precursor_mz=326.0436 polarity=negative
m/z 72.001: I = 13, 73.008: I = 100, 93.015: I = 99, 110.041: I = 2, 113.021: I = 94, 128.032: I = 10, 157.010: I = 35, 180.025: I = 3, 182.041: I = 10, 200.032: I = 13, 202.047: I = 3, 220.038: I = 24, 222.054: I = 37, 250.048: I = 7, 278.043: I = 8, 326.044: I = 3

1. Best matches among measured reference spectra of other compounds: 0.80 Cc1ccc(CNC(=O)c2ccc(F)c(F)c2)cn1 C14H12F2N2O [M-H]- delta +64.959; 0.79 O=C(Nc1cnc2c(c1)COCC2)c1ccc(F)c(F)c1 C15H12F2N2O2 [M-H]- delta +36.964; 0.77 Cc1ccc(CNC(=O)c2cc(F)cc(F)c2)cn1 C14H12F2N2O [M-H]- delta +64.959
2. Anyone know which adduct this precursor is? [M-H]-
3. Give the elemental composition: C15H9F4NO3
4. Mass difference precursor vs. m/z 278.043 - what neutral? CHFO
5. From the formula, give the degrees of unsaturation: 10
6. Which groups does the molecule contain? ester; amide; benzene ring; aryl fluoride
7. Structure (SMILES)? O=C(COC(=O)c1ccc(F)cc1F)Nc1cc(F)cc(F)c1
8. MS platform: Orbitrap ID-X, MSn scans merged into one pseudo-MS2
9. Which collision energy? stepped or merged NCE 20/30/40/60
